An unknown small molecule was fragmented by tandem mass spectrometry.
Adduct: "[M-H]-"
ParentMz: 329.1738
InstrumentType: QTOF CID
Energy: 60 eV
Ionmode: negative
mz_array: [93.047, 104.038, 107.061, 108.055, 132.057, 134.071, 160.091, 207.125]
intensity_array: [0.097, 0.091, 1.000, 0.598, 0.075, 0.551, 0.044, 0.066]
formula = C16H22N6O2
smiles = Cc1nccc(NC2COCCC2NC(=O)Cn2cncc2C)n1
